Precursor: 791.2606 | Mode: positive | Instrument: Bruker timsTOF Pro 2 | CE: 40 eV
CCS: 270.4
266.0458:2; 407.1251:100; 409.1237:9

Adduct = [2M+Na]+
Formula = C17H24N2O6S
Groups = carboxylic acid, amide, aniline nitrogen, sulfonamide, benzene ring
Name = 2-(4-{2-[N-(2-methylphenyl)methanesulfonamido]acetamido}oxan-4-yl)acetic acid
Smiles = Cc1ccccc1N(CC(=O)NC1(CC(=O)O)CCOCC1)S(C)(=O)=O
